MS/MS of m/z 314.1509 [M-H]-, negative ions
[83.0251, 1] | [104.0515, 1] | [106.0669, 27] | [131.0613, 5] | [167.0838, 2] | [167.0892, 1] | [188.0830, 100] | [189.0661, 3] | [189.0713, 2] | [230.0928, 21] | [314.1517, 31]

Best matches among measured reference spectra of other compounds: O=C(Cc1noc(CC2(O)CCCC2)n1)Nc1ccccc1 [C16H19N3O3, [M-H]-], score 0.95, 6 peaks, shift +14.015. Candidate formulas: C17H21N3O3 (-0.4 ppm), C14H25ClF3NO (+1.6 ppm), C11H22N7O2P (+2.9 ppm), C11H27Cl2N5O (-3.5 ppm), C12H27FNO5P (-9.2 ppm); 34 CHNOPSFCl formulas within 10 ppm. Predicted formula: C17H21N3O3. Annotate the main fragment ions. 230.0928 C12H12N3O2-, 188.0830 C10H10N3O-, 131.0613 C8H7N2-, 106.0669 C7H8N-. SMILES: Cc1ccc(NC(=O)Cc2noc(CC3(O)CCCC3)n2)cc1. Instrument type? Bruker timsTOF Pro 2. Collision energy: stepped 20/40/60 eV. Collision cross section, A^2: 179.6.
